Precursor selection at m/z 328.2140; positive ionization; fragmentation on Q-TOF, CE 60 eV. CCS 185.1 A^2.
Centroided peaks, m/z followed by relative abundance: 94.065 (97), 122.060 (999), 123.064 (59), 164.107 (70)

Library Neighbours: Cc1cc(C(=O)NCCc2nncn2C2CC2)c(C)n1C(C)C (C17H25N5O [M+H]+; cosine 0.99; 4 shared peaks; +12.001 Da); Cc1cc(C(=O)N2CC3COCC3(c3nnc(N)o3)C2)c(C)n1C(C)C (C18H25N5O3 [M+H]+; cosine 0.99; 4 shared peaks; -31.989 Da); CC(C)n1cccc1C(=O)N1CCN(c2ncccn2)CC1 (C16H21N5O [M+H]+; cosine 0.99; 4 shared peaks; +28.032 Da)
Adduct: [M+H]+
Neutral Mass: 327.2059
Candidate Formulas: C18H25N5O (+2.5 ppm), C14H30FNO6 (+3.1 ppm), C18H33NS2 (+3.9 ppm); 17 CHNOPSFCl formulas within 10 ppm
Formula: C18H25N5O
Precursor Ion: C18H26N5O+
Groups: amide, pyrrolidine
Smiles: Cc1cc(C(=O)N2CCCC2c2ccc(N)nn2)c(C)n1C(C)C
